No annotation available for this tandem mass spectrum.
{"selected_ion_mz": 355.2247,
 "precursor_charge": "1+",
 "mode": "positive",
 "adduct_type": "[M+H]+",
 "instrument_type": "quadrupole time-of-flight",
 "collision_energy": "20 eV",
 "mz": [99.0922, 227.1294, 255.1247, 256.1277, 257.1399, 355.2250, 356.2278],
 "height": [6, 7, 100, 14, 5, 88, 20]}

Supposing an [M+H]+ ion, M works out to 355.2247 - 1.0073 = 354.2174 Da.
Accurate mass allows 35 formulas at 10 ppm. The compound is C19H26N6O (+1.7 ppm, 10 rings plus double bonds).
Major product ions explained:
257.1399 C14H17N4O+, loss of C5H10N2
255.1247 C14H15N4O+, loss of C5H12N2
227.1294 C13H15N4+, loss of C6H12N2O
99.0922 C5H11N2+, loss of C14H16N4O
For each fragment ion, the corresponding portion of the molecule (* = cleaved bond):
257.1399 *Cc1ccc(C(=O)Nc2nnc(C3CC3)n2C)cc1
255.1247 *Cc1ccc(C(=O)Nc2nnc(C3CC3)n2C)cc1
99.0922 *N1CCN(C)CC1
Note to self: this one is CN1CCN(Cc2ccc(C(=O)Nc3nnc(C4CC4)n3C)cc2)CC1, C19H26N6O.
